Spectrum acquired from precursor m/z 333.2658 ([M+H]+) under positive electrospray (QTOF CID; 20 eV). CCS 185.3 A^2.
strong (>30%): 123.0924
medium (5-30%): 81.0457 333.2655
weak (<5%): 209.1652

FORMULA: C19H32N4O
FRAGMENTS: 123.0924 C7H11N2+; 81.0457 C4H5N2+
SMILES: CC(C)n1cc(CN2CCCN(C(=O)C3CCCCC3)CC2)cn1
